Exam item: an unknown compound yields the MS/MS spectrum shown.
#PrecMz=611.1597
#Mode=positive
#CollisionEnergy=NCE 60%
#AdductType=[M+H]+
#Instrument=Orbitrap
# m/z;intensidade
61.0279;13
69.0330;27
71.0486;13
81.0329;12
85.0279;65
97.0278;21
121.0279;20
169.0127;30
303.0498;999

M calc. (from [M+H]+): 611.1597 - 1.0073 = 610.1524 Da
Neutral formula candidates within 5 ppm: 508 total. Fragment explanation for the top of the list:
C30H20F2N8O5 -0.1 ppm, 100%
C33H32Cl2O7 -0.1 ppm, 100%
C27H30O16 -1.6 ppm, 100%
Fragment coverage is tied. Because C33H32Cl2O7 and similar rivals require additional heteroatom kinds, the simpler C27H30O16 is chosen (-1.6 ppm; RDBE 13).
The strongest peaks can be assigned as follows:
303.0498 C15H11O7+, loss of C12H20O9
85.0279 C4H5O2+, loss of C23H26O14
Matched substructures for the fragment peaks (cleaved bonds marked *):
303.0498 *Oc1cc(O)c2c(=O)c(O*)c(-c3ccc(O)cc3)oc2c1O
85.0279 *C(C)C(O)C(*)O
Structure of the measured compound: Sinocrassoside C1, C27H30O16, CC1OC(Oc2cc(O)c3c(=O)c(OC4OC(CO)C(O)C(O)C4O)c(-c4ccc(O)cc4)oc3c2O)C(O)C(O)C1O.
NP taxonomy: Shikimates and Phenylpropanoids / Flavonoids / Flavonols
